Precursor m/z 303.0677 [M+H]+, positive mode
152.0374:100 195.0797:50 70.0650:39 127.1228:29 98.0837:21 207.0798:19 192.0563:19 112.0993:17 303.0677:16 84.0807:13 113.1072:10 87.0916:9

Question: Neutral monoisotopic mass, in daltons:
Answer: 302.0606
Question: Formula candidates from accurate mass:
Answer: C8H18N2O6S2 (-0.7 ppm), C7H13F3N6S2 (+3.0 ppm), C16H11FO5 (+4.5 ppm), C6H10ClF3N8O (-4.6 ppm); 30 CHNOPSFCl formulas within 5 ppm
Question: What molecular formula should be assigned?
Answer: C8H18N2O6S2
Question: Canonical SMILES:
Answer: O=S(=O)(O)CCN1CCN(CCS(=O)(=O)O)CC1
Question: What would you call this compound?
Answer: PIPES
Question: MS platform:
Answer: Orbitrap ID-X
Question: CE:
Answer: 45% (normalized)
